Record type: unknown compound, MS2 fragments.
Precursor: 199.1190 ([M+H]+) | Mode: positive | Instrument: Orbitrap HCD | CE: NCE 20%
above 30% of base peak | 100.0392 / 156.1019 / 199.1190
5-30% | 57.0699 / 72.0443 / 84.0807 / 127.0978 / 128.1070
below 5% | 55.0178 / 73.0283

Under [M+H]+, neutral M equals 199.1190 - 1.0073 = 198.1117 Da.
Which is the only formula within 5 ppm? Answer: C8H14N4O2 (+0.2 ppm, RDBE 4).
Here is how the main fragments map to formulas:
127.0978 C5H11N4+, loss of C3H4O2
57.0699 C4H9+, loss of C4H6N4O2; butyl cation
Bond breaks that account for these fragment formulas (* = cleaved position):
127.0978 *n1nnnc1C(C)(C)C
57.0699 *C(C)(C)C
The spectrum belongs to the C8H14N4O2 compound CC(C(=O)O)n1nnnc1C(C)(C)C.
